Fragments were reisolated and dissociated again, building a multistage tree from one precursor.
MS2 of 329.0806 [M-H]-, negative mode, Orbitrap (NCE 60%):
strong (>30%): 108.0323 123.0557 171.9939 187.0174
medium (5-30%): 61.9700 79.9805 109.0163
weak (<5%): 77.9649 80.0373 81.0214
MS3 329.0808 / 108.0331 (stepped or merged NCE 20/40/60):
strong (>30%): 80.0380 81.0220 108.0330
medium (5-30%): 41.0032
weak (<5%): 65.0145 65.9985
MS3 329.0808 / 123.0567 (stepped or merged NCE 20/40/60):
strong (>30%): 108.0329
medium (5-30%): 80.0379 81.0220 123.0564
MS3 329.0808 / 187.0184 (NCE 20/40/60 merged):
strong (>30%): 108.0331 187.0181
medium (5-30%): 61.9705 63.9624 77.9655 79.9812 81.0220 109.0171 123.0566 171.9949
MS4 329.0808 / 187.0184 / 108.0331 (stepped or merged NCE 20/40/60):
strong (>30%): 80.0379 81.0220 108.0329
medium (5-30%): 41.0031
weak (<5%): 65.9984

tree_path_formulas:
C13H17N2O6S-, minus C7H10O3 gives C6H7N2O3S-
State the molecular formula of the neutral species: C13H18N2O6S
Output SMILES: c1ncc(OC)cc1S(=O)(=O)NCC1(C(=O)O)CCOCC1
